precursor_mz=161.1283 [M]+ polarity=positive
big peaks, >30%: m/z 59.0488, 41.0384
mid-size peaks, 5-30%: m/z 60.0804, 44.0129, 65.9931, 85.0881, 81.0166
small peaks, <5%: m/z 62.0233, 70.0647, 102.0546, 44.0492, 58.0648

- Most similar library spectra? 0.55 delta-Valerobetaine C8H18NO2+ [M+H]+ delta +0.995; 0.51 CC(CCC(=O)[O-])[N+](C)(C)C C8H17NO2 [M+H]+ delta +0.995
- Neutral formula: C7H17N2O2+
- Which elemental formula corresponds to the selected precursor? C7H17N2O2+
- Formula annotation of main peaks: 60.0804 C3H10N+, 59.0488 C3H7O+, 41.0384 C3H5+
- Marker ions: 60.0804 = protonated trimethylamine, 58.0648 = dimethyliminium
- Output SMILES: C[N+](C)(C)CC(C)OC(N)=O
- Give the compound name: bethanechol
- Instrument: Orbitrap ID-X
- CE: 60% (normalized)
